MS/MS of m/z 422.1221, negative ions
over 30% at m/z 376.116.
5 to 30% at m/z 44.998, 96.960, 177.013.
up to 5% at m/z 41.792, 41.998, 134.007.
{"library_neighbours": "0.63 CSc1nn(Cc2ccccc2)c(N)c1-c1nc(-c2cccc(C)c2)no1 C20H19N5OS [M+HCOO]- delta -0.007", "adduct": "[M+HCOO]-", "formula": "C18H23N3O2S2", "precursor_ion": "C19H24N3O4S2-", "fragments": "376.116 C18H22N3O2S2-; 177.013 C8H5N2OS-; 96.960 HO4S-", "neutral_losses": "CH2O2 (formic acid from the adduct) to 376.116", "diagnostic_ions": "41.998 = cyanate", "groups": "amide, tertiary amine, thioether, benzene ring, morpholine, thiazole", "smiles": "O=C(NCC1(N2CCOCC2)CCSCC1)c1ccc2ncsc2c1", "instrument": "Orbitrap ID-X", "collision_energy": "stepped or merged NCE 15/20/60"}
